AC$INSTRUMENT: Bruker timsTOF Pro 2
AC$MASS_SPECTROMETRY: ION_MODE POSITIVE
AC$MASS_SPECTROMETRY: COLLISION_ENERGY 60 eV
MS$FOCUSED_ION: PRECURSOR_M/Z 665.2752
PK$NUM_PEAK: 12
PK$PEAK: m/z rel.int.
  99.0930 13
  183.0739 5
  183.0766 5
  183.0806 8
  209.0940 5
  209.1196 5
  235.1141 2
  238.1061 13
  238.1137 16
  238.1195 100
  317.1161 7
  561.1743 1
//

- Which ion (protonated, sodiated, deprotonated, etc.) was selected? [2M+Na]+
- Give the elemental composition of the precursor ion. C28H38N10NaO8+
- Which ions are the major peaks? 183.0766 C8H11N2O3+, 99.0930 C5H11N2+
- Candidate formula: C14H19N5O4
- Rings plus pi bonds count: 8
- Proposed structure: c1(CN2CCN(C(=O)CN3C(=O)CCC3=O)CC2)noc(C)n1
